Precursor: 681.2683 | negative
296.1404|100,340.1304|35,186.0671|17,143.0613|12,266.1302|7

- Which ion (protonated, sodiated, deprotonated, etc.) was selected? [2M-H]-
- Chemical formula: C18H19N3O4
- Which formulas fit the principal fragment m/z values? 340.1304 C18H18N3O4-; 296.1404 C17H18N3O2-; 266.1302 C16H16N3O-; 186.0671 C10H8N3O-; 143.0613 C9H7N2-
- Which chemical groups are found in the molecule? carboxylic acid; amide; benzene ring; pyrrolidine; pyrazole
- Propose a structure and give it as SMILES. O=C(c1cc(-c2ccccc2)[nH]n1)N1CC2COCCC2(C(=O)O)C1
- Instrument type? Bruker timsTOF Pro 2
- Which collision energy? 60 eV
- CCS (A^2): 255.5
